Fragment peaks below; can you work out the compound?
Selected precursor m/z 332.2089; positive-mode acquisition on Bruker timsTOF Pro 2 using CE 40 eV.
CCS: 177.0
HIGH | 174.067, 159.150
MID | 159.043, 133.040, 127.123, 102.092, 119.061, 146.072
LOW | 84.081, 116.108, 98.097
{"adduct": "[M+H]+", "neutral_mass": "331.2008", "formula": "C17H25N5O2", "rdbe": "8", "groups": "amide; methoxy; tertiary amine; piperazine; pyrazole", "smiles": "c1(-c2c[nH]cc2C(=O)N2CCN(CCOC)C(C)C2)cnn(C)c1"}
